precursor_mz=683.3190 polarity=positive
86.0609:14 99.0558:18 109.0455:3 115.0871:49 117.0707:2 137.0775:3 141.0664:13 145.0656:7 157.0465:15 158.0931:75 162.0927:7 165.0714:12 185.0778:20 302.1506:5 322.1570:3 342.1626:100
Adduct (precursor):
[2M+H]+
Neutral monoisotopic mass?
341.1551
Formula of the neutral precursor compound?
C16H21F2N3O3
Can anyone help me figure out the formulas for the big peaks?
342.1626 C16H22F2N3O3+; 165.0714 C10H10FO+; 158.0931 C6H12N3O2+; 141.0664 C6H9N2O2+; 115.0871 C5H11N2O+; 99.0558 C4H7N2O+; 86.0609 C4H8NO+
Structural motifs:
lactam; urea; benzene ring
Inferred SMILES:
CCC(NC(=O)N1CCNC(=O)CC1)c1ccccc1OC(F)F
Instrument:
Bruker timsTOF Pro 2
Energy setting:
stepped 20/40/60 eV
Collision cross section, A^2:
239.0
